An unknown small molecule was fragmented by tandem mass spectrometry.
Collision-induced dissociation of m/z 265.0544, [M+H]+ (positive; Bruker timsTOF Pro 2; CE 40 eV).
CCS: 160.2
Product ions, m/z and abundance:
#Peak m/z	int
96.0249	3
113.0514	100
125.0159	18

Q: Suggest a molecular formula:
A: C13H10ClFN2O
Q: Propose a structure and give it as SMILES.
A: O=C(Cc1cccc(Cl)c1)Nc1ccncc1F
